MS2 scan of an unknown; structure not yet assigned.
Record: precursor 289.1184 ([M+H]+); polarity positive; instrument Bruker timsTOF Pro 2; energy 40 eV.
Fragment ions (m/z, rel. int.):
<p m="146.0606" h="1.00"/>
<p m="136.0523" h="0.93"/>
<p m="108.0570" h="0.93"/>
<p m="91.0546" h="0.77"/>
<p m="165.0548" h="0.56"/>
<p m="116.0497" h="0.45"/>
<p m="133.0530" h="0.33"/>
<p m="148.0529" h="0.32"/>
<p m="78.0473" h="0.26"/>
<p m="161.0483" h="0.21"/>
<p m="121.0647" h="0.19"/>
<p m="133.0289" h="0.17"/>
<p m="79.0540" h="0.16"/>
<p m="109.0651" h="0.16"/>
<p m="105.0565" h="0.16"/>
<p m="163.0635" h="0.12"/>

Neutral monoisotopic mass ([M+H]+): 289.1184 - 1.0073 = 288.1111 Da
Accurate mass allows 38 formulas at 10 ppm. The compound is C15H16N2O4 (+0.4 ppm, 9 rings plus double bonds).
Sub-formulas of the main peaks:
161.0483 C9H7NO2+, loss of C6H10NO2
146.0606 C9H8NO+, loss of C6H9NO3
136.0523 C8H8O2+, loss of C7H9N2O2
121.0647 C8H9O+, loss of C7H8N2O3
109.0651 C7H9O+, loss of C8H8N2O3
108.0570 C7H8O+, loss of C8H9N2O3
91.0546 C7H7+, loss of C8H10N2O4
79.0540 C6H7+, loss of C9H10N2O4
78.0473 C6H6+, loss of C9H11N2O4
Product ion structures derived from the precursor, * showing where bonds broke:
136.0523 *c1cc(OC)ccc1OC
ID: COc1ccc(OC)c(-c2cc(C(=O)NC3CC3)no2)c1  FORMULA: C15H16N2O4
